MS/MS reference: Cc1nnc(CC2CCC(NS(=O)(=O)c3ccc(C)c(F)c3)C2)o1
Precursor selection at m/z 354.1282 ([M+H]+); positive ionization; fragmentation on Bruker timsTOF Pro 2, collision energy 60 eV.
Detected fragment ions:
intense [> 30 %]: m/z 99.0565	109.0457
moderate [5–30 %]: m/z 67.0559	77.0396	79.0555	81.0713	83.0300	110.0720	111.0572	150.0670	164.1194	165.1025
